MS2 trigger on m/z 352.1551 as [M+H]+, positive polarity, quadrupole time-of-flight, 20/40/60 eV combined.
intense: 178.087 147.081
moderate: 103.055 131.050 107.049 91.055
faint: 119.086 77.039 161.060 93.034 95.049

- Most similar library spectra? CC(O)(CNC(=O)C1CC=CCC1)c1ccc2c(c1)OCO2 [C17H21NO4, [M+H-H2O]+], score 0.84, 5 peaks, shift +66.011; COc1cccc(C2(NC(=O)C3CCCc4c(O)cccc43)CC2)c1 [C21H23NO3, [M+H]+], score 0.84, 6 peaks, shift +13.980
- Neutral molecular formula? C21H21NO4
- What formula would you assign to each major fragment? 178.087 C10H12NO2+, 147.081 C10H11O+, 103.055 C8H7+
- What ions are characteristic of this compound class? 91.055 = benzyl/tropylium; 77.039 = phenyl
- Inferred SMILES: O=C(NC1(c2ccc3c(c2)OCO3)CC1)C1CCCc2c(O)cccc21
